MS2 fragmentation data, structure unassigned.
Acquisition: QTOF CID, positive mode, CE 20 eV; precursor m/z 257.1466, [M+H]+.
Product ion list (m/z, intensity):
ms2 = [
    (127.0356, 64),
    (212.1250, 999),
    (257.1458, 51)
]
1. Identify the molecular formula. C13H18F2N2O
2. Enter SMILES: CC(C)(C)C(NCc1cccc(F)c1F)C(N)=O
